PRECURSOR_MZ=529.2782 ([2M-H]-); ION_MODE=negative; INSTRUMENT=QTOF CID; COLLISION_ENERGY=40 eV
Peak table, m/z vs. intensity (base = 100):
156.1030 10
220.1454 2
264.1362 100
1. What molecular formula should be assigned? C13H19N3O3
2. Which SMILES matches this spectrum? Cc1[nH]ncc1C(=O)N1CCCC(CCC(=O)O)C1
